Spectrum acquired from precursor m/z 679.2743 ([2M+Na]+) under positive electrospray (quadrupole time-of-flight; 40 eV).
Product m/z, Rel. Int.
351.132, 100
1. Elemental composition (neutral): C18H20N2O4
